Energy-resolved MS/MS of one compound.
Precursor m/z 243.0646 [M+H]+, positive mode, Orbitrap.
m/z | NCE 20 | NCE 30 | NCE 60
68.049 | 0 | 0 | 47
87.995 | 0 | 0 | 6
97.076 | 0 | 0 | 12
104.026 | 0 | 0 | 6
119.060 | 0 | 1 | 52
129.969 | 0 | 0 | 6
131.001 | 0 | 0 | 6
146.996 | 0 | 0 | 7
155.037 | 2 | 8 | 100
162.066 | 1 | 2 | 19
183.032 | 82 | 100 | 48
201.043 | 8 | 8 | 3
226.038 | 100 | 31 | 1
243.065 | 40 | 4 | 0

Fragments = 226.038 C9H9ClN3O2+; 183.032 C8H8ClN2O+; 162.066 C8H8N3O+; 97.076 C5H9N2+; 68.049 C4H6N+
Formula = C9H11ClN4O2
Name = Tipiracil
Smiles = N=C1CCCN1Cc1nc(O)nc(O)c1Cl
